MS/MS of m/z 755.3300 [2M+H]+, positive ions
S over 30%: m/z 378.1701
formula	C18H24ClN5O2
instrument	Bruker timsTOF Pro 2
collision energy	20 eV
ccs	270.2
